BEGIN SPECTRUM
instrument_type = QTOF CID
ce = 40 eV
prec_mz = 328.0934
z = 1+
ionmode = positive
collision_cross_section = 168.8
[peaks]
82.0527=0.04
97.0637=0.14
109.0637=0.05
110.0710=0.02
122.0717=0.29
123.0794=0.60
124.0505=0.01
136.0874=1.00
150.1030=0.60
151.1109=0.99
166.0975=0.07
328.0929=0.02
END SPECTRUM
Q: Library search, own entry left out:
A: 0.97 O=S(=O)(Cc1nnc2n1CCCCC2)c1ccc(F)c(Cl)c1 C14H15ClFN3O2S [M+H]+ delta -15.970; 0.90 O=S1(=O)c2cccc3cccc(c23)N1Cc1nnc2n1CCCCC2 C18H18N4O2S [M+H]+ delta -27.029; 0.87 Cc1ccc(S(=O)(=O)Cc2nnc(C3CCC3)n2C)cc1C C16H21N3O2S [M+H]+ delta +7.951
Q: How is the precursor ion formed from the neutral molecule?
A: [M+H]+
Q: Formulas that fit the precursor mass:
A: C14H15F2N3O2S (+2.5 ppm), C19H12F3NO (-3.0 ppm), C10H14N7O4P (+5.0 ppm); 70 CHNOPSFCl formulas within 10 ppm
Q: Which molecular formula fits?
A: C14H15F2N3O2S
Q: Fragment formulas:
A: 150.1030 C8H12N3+; 136.0874 C7H10N3+; 122.0717 C6H8N3+
Q: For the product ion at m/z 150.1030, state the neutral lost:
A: C6H4F2O2S
Q: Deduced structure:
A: O=S(=O)(Cc1nnc2n1CCCCC2)c1cc(F)ccc1F
